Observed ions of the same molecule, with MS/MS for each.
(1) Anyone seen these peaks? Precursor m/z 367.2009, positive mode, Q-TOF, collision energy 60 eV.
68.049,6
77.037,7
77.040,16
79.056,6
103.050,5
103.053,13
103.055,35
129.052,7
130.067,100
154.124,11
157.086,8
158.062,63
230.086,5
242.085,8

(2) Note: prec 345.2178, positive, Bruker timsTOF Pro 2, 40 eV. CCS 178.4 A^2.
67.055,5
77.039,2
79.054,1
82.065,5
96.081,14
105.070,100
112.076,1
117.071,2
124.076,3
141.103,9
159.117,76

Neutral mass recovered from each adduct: 344.2117 from 367.2009 as [M+Na]+; 344.2105 from 345.2178 as [M+H]+.
FORMULA: C20H28N2O3
FRAGMENTS: from the [M+Na]+ precursor, 158.062 C10H8NO+, 154.124 C9H16NO+, 130.067 C9H8N+, 103.055 C8H7+, 77.040 C6H5+
SMILES: Cc1ccccc1C1(C(=O)N2CCCC(O)(CC(N)=O)C2)CCCC1
NAME: 2-{3-hydroxy-1-[1-(2-methylphenyl)cyclopentanecarbonyl]piperidin-3-yl}acetamide
